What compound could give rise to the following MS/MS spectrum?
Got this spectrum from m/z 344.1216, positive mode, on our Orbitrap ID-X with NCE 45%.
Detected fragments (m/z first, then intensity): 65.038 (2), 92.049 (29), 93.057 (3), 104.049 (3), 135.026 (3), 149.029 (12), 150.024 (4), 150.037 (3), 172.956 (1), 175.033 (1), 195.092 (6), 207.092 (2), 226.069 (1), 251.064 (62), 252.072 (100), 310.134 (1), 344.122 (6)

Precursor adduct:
[M+H]+
m/z 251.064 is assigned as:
C15H11N2S+
Which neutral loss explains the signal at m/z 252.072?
C6H6N
Assigned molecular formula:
C21H17N3S
How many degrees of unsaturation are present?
15
SMILES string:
c1ccc(N=c2scc(-c3ccccc3)n2Cc2cccnc2)cc1
